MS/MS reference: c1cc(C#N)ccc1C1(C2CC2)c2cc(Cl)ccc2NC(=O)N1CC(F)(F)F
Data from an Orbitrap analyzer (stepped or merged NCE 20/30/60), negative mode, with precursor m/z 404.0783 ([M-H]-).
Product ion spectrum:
m/z           height [%]
41.9981       4
58.0094       2
102.0345      21
151.9905      5
177.0455      3
213.0218      2
251.0373      8
261.0223      3
274.0177      2
277.0167      2
289.0525      3
316.0634      18
317.0474      4
323.0253      4
344.0580      15
364.0642      100
384.0707      5
404.0769      32
